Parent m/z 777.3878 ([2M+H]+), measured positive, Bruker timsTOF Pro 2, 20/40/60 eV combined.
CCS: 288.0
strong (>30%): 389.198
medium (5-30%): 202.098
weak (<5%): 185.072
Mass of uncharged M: 388.1899
Which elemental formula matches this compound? C23H24N4O2
Give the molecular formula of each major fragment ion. 389.198 C23H25N4O2+; 202.098 C11H12N3O+; 185.072 C11H9N2O+
Q: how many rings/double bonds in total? 14
Groups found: amide, lactam, benzene ring, imidazole
Assigned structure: Cc1ccc(N2CCCC(NC(=O)c3ccc4nc5n(c4c3)CCC5)C2=O)cc1
